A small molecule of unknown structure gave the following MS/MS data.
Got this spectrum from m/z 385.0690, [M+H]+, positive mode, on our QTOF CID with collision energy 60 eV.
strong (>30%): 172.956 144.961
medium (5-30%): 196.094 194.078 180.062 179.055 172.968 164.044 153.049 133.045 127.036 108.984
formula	C18H16Cl2F2N2O
groups	amide; tertiary amine; benzene ring; pyrrolidine; aryl fluoride; aryl chloride
smiles	CN1CCC(NC(=O)c2ccc(Cl)cc2Cl)C1c1ccc(F)c(F)c1
